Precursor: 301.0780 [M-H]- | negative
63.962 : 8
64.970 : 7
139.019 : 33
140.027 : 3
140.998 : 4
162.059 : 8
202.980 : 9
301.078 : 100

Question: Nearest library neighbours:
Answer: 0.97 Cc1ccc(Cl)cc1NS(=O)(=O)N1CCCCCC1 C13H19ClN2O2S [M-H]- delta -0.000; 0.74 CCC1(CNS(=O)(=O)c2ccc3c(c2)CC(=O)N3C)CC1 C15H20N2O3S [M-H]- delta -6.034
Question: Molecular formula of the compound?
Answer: C13H19ClN2O2S
Question: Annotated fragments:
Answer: 202.980 C7H6ClNO2S-, 162.059 C6H12NO2S-, 64.970 HO2S-, 63.962 O2S-
Question: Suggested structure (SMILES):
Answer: C1CN(S(=O)(=O)Nc2cc(Cl)ccc2C)CCC1C
Question: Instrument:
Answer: Orbitrap ID-X
Question: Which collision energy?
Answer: stepped or merged NCE 20/45/60
